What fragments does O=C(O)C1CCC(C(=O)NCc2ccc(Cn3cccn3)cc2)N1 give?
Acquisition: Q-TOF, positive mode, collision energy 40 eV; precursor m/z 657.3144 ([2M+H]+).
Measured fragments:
113.072 61 C5H9N2O+
169.063 145 C7H9N2O3+
171.093 108 C11H11N2+
216.115 59 C12H14N3O+
261.124 999 C14H17N2O3+
